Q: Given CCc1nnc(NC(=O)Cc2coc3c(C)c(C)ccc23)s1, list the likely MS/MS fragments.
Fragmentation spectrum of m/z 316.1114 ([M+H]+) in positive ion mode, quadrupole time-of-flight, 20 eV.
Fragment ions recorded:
TALL (above 30% of base peak) | 156.023 [C5H6N3OS+],187.076 [C12H11O2+],316.113 [C16H18N3O2S+]
MEDIUM (5-30%) | 130.044 [C4H8N3S+],159.081 [C11H11O+],161.097 [C11H13O+]
CCS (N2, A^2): 178.2
